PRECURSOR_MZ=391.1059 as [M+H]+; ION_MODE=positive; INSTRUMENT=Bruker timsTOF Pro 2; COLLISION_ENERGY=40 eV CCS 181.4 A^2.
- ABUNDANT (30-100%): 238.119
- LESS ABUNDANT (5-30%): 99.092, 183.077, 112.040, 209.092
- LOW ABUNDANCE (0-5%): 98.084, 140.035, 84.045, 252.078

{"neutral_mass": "390.0973", "formula": "C15H17F3N4O3S", "fragments": "238.119 C11H16N3O3+, 209.092 C10H13N2O3+, 183.077 C8H11N2O3+, 112.040 C5H6NO2+, 99.092 C5H11N2+", "groups": "amide; imide; tertiary amine; piperazine; thiazole; trifluoromethyl", "smiles": "O=C(CN1C(=O)CCC1=O)N1CCN(Cc2nc(C(F)(F)F)cs2)CC1"}
